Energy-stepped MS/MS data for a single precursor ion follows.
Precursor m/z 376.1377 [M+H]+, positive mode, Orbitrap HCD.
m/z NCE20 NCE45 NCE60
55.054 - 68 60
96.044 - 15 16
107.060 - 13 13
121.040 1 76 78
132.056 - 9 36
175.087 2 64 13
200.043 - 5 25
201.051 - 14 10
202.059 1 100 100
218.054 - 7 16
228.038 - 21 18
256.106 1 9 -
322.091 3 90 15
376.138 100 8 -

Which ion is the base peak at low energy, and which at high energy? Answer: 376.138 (C18H17F3N5O+) and 202.059 (C8H7F3N3+), respectively.
Annotated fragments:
322.091 C14H11F3N5O+, 228.038 C9H5F3N3O+, 202.059 C8H7F3N3+, 200.043 C8H5F3N3+, 175.087 C10H11N2O+, 132.056 C7H6N3+, 121.040 C6H5N2O+, 107.060 C6H7N2+
Based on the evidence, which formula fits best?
C18H16F3N5O
Molecular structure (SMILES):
n1cc(C(=O)N(CC2CC2)c2cccnc2)c2c(c1)nc(C(F)(F)F)n2C
